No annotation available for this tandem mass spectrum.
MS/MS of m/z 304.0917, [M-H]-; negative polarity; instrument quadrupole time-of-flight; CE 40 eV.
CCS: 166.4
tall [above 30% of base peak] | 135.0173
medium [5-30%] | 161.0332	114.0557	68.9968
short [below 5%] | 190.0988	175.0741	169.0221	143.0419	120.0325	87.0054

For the [M-H]- case the neutral comes to 304.0917 + 1.0073 = 305.0990 Da.
Formula: C12H14F3N3O3, +0.8 ppm, RDBE 6 (one of 42 candidates at 10 ppm).
Can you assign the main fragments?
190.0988 C10H12N3O-, loss of C2HF3O2
161.0332 C6H4F3N2-, loss of C6H9NO3
143.0419 C6H5F2N2-, loss of C6H8FNO3
135.0173 C4H2F3N2-, loss of C8H11NO3
114.0557 C5H8NO2-, loss of C7H5F3N2O
68.9968 CF3-, loss of C11H13N3O3
Give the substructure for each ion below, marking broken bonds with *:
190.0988 *c1ccn(C(C)C(=O)N2CCCC2*)n1
161.0332 *C(C)n1ccc(C(F)(F)F)n1
135.0173 *n1ccc(C(F)(F)F)n1
114.0557 *N1CCCC1C(=O)O
Output: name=1-{2-[3-(trifluoromethyl)-1H-pyrazol-1-yl]propanoyl}pyrrolidine-2-carboxylic acid; formula=C12H14F3N3O3; smiles=CC(C(=O)N1CCCC1C(=O)O)n1ccc(C(F)(F)F)n1
